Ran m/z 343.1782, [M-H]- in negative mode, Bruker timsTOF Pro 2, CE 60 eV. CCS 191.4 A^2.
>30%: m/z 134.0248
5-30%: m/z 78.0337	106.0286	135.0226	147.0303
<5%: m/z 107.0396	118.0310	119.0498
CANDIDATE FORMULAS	C18H24N4O3 (+1.8 ppm), C16H26F2N4S (+2.5 ppm), C10H28N6O5S (+3.7 ppm), C14H30ClFN2O4 (-6.8 ppm), C13H30F2N4S2 (-7.3 ppm); 43 CHNOPSFCl formulas within 10 ppm
FORMULA	C18H24N4O3
FRAGMENTS	134.0248 C7H4NO2-; 119.0498 C8H7O-; 118.0310 C7H4NO-; 106.0286 C6H4NO-; 78.0337 C5H4N-
SMILES	Cc1noc(COc2ccc(NC(=O)CCC3CCNCC3)cc2)n1
